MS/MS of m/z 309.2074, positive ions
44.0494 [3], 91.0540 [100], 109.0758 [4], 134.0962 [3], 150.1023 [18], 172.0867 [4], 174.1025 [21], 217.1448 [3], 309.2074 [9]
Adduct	[M+H]+
Formula	C19H24N4
Rdbe	10
Smiles	Cc1cc(C)nc(N2CC3CN(Cc4ccccc4)CC3C2)n1
Instrument	Orbitrap ID-X
Collision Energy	45% (normalized)
